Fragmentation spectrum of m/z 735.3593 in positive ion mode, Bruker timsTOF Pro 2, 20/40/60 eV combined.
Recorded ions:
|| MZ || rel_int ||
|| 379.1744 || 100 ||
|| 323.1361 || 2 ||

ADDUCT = [2M+Na]+
FORMULA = C19H24N4O3
FRAGMENTS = 379.1744 C19H24N4NaO3+
RDBE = 10
